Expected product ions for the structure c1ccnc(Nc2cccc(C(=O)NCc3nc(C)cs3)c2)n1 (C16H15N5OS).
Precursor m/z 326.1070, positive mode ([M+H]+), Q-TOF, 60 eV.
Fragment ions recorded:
m/z	intensidad	asignación
92.0501	14	C6H6N+
102.0344	10	C7H4N+
116.0502	12	C8H6N+
143.0609	29
144.0591	10
169.0639	13
170.0716	100	C10H8N3+
